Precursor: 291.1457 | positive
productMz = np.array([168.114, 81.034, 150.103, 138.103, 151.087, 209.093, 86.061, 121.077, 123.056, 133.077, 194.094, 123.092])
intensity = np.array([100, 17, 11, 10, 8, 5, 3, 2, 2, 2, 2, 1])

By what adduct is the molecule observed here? [M+H]+. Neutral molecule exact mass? 290.1379. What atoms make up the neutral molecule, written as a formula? C14H18N4O3. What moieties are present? urea; furan; pyrazole. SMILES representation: Cn1cc(C2OCCC2NC(=O)NCc2ccco2)cn1. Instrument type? Bruker timsTOF Pro 2. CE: 20 eV. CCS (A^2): 246.4.
